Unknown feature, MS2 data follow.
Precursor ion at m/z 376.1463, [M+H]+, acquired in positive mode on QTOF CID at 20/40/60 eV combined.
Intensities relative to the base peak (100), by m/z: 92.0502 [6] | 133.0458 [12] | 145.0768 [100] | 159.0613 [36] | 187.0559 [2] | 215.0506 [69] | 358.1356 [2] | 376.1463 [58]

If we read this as [M+H]+, the neutral should be 376.1463 - 1.0073 = 375.1390 Da.
Mass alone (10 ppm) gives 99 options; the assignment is C22H18FN3O2, error +1.9 ppm, RDBE 15.
Main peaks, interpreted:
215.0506 C13H8FO2+, loss of C9H11N3
159.0613 C11H8F+, loss of C11H11N3O2
Answer: C22H18FN3O2, O=C(NCCc1nc2ccccc2[nH]1)c1ccc(Oc2ccc(F)cc2)cc1
